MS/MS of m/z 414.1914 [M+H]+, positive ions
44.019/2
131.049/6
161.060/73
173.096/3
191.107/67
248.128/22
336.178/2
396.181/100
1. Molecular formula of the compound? C23H27NO6
2. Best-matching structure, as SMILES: COc1ccccc1C1(C(=O)NCCC(O)c2ccc3c(c2)OCO3)CCOCC1
3. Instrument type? Orbitrap ID-X
4. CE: NCE 15
